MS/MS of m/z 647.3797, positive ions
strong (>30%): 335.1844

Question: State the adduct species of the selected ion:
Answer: [2M+Na]+
Question: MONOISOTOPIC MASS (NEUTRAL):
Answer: 312.1950
Question: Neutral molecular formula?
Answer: C18H24N4O
Question: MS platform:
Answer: Bruker timsTOF Pro 2
Question: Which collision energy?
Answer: 40 eV
Question: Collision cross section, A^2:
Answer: 265.3
